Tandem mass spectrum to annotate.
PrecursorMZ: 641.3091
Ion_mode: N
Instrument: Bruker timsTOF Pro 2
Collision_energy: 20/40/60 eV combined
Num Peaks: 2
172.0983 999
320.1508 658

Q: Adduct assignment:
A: [2M-H]-
Q: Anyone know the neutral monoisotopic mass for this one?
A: 321.1576
Q: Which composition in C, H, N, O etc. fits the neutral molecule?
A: C17H23NO5
Q: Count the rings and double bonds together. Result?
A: 7
Q: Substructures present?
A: carboxylic acid, amide, methoxy, benzene ring
Q: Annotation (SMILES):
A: O=C(O)CCN(C(=O)Cc1ccc(OC)cc1)C1CCOCC1
